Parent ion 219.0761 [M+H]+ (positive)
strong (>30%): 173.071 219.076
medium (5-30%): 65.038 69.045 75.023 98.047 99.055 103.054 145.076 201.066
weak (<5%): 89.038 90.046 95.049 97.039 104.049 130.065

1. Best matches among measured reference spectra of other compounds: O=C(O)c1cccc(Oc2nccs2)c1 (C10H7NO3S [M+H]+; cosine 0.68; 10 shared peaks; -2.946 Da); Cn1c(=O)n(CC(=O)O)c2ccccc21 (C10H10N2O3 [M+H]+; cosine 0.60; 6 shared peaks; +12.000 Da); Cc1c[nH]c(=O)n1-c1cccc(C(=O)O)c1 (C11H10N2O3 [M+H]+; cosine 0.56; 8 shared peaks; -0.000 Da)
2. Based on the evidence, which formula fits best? C11H10N2O3
3. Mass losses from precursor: CH2O2 (formic acid (or H2O + CO)) to 173.071
4. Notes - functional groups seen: carboxylic acid, benzene ring, imidazole
5. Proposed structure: c1c(Oc2nccn2C)cccc1C(=O)O
6. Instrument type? Orbitrap ID-X, MSn scans merged into one pseudo-MS2
7. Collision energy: stepped or merged NCE 20/40/45/60
